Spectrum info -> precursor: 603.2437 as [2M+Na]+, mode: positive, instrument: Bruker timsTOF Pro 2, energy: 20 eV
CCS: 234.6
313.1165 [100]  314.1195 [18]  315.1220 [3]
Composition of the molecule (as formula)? C15H18N2O4
Label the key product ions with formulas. 313.1165 C15H18N2NaO4+
